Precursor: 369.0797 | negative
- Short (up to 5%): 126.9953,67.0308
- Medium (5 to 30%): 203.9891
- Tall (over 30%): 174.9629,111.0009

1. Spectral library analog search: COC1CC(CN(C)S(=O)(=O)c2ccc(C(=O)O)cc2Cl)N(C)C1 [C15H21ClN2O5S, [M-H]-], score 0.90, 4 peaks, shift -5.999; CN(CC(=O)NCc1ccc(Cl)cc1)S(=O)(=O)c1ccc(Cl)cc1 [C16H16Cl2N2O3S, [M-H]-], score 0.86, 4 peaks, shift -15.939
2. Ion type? [M-H]-
3. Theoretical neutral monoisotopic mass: 370.0866
4. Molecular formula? C15H19ClN4O3S
5. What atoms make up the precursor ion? C15H18ClN4O3S-
6. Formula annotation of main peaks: 203.9891 C7H7ClNO2S-; 174.9629 C6H4ClO2S-; 111.0009 C6H4Cl-
7. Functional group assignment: amide; sulfonamide; benzene ring; imidazole; aryl chloride
8. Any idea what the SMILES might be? CN(CC(=O)NCCCn1ccnc1)S(=O)(=O)c1ccc(Cl)cc1
9. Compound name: N-[3-(1H-imidazol-1-yl)propyl]-2-(N-methyl-4-chlorobenzenesulfonamido)acetamide
10. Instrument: Bruker timsTOF Pro 2
11. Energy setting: 40 eV
12. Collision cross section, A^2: 184.6
